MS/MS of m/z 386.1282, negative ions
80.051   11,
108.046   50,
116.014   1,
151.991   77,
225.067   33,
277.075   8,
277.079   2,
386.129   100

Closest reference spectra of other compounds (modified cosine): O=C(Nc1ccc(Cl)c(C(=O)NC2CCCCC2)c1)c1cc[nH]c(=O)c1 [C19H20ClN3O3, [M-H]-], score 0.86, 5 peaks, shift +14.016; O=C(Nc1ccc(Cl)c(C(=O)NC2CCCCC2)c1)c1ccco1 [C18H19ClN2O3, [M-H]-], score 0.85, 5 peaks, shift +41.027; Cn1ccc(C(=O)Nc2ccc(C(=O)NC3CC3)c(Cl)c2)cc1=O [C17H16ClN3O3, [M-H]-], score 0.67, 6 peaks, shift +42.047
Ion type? [M-H]-
Monoisotopic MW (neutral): 387.1350
Formula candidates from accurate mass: C20H22ClN3O3 (+1.3 ppm), C11H23F5N3O4P (+2.2 ppm), C18H27ClNO4P (-3.0 ppm); 111 CHNOPSFCl formulas within 10 ppm
Neutral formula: C20H22ClN3O3
Annotate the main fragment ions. 277.075 C14H14ClN2O2-, 225.067 C13H9N2O2-, 151.991 C7H3ClNO-, 108.046 C6H6NO-, 80.051 C5H6N-
Substructures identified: amide, benzene ring, pyridine, aryl chloride
2D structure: Cn1ccc(C(=O)Nc2ccc(Cl)c(C(=O)NC3CCCCC3)c2)cc1=O
Which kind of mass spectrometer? Bruker timsTOF Pro 2
Collision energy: 40 eV
CCS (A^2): 204.4
